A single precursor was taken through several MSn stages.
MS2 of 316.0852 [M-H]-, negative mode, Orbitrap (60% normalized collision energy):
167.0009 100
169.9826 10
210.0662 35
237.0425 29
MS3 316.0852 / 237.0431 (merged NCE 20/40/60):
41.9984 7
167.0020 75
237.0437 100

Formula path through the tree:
C16H15ClN3O2-, minus C5H5N gives C11H10ClN2O2-
1. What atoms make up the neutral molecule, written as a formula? C16H16ClN3O2
2. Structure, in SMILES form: c1(C(=O)Nc2cc(NC(=O)CCC)ccc2Cl)ccncc1
